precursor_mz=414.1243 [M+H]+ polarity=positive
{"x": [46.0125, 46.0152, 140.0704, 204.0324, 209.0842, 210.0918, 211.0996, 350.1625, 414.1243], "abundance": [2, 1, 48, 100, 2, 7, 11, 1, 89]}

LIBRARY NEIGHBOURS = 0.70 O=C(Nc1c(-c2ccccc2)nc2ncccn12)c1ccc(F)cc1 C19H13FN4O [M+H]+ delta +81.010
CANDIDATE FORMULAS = C18H24ClN3O4S (-1.4 ppm), C18H30Cl2FNS2 (-2.5 ppm), C19H19N5O4S (+3.0 ppm), C19H19F4N3OS (-3.6 ppm); 95 CHNOPSFCl formulas within 5 ppm
FORMULA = C18H24ClN3O4S
PRECURSOR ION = C18H25ClN3O4S+
FRAGMENTS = 211.0996 C11H16ClN2+; 204.0324 C7H10NO4S+; 140.0704 C7H10NO2+
SMILES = Cc1ccc(Cl)cc1N1CCN(S(=O)(=O)CCN2C(=O)CCCC2=O)CC1
INSTRUMENT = Orbitrap ID-X
COLLISION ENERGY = NCE 20
